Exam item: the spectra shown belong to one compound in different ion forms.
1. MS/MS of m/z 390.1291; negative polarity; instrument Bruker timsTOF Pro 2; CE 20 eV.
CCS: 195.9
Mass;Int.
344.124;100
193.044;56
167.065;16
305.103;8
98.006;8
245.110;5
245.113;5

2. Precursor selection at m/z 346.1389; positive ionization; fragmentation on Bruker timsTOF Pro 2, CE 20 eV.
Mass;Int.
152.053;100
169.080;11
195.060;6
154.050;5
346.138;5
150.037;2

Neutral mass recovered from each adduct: 345.1309 from 390.1291 as [M+HCOO]-; 345.1316 from 346.1389 as [M+H]+.
From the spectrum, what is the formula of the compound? C18H20FN3OS. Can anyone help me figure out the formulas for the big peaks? from the [M+H]+ precursor, 195.060 C9H11N2OS+. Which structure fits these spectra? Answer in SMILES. Cc1csc(C(NC(=O)NC2(c3cccc(F)c3)CC2)C2CC2)n1. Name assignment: 1-[cyclopropyl(4-methyl-1,3-thiazol-2-yl)methyl]-3-[1-(3-fluorophenyl)cyclopropyl]urea.
